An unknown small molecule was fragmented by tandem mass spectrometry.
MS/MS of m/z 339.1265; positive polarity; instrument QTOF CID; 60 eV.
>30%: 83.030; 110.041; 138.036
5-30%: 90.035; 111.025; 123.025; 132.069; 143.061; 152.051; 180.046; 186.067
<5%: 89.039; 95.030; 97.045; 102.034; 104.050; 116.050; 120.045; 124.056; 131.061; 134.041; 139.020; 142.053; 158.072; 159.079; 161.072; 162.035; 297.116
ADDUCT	[M+H]+
FORMULA	C18H15FN4O2
GROUPS	amide, benzene ring, imidazole, aryl fluoride
NAME	5-acetamido-2-fluoro-N-[3-(1H-imidazol-2-yl)phenyl]benzamide
SMILES	CC(=O)Nc1ccc(F)c(C(=O)Nc2cccc(-c3ncc[nH]3)c2)c1
